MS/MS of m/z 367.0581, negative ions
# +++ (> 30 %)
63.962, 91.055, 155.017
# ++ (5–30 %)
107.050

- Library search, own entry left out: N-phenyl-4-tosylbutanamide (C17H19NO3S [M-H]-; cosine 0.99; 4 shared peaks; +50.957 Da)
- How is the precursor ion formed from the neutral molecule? [M-H]-
- What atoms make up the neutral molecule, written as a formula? C19H16N2O2S2
- Which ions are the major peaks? 155.017 C7H7O2S-, 91.055 C7H7-, 63.962 O2S-
- Enter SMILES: Cc1ccc(S(=O)(=O)Nc2cc(-c3ccc(C#N)s3)ccc2C)cc1
- Which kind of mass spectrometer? Orbitrap ID-X
- Collision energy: 60% (normalized)
